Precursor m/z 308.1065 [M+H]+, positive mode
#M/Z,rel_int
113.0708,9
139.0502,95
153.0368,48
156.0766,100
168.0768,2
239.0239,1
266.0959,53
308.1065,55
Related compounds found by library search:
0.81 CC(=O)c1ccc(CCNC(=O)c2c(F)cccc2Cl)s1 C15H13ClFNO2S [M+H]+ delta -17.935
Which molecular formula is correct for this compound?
C14H17N3O3S
Label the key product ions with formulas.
266.0959 C12H16N3O2S+, 156.0766 C6H10N3O2+, 153.0368 C8H9OS+, 139.0502 C6H7N2O2+, 113.0708 C5H9N2O+
In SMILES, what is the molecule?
COc1nn(C)cc1C(=O)NCCc1ccc(C(C)=O)s1
Instrument:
Orbitrap ID-X
Energy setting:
NCE 15
